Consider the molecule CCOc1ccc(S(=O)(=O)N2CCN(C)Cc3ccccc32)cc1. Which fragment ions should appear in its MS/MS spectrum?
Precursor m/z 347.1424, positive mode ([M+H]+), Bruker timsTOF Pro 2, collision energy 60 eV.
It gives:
abundant [over 30%]: 117.058, 118.066, 130.066. less abundant [5 to 30%]: 91.055, 120.081, 132.082, 133.077, 147.092, 161.108. low abundance [up to 5%]: 89.039, 90.047, 106.066, 146.097.
CCS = 177.7
